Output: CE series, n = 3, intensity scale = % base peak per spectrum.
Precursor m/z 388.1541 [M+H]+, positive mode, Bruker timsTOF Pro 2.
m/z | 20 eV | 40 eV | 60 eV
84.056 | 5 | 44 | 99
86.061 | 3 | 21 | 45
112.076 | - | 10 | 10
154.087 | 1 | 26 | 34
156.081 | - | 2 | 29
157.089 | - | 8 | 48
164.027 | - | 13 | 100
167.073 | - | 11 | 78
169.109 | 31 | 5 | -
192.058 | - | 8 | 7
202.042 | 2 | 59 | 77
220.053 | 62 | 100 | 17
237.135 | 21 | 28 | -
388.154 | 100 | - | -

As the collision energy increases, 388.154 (C19H23ClN5O2+) gives way to 164.027 (C9H7ClN+) as the dominant ion.
{"fragments": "237.135 C11H17N4O2+, 220.053 C12H11ClNO+, 202.042 C12H9ClN+, 169.109 C7H13N4O+, 167.073 C12H9N+, 164.027 C9H7ClN+, 157.089 C11H11N+, 154.087 C8H12NO2+", "formula": "C19H22ClN5O2", "smiles": "Cn1ncnc1C1COCCN1C(=O)CCCn1ccc2cc(Cl)ccc21", "name": "4-(5-chloro-1H-indol-1-yl)-1-[3-(1-methyl-1H-1,2,4-triazol-5-yl)morpholin-4-yl]butan-1-one"}
